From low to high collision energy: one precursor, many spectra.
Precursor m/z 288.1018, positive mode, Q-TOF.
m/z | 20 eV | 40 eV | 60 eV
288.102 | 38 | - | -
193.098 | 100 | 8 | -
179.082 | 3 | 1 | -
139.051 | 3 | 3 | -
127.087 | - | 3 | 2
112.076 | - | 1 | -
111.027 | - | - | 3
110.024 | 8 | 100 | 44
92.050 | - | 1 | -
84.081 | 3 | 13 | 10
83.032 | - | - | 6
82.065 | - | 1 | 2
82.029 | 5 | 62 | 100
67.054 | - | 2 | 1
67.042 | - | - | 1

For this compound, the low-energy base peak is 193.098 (C10H13N2O2+) and the high-energy base peak is 82.029 (C4H4NO+).
1. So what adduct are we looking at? [M+H]+
2. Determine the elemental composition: C11H17N3O4S
3. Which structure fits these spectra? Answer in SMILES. Cc1cc(C(=O)N2CCCC(NS(C)(=O)=O)C2)on1
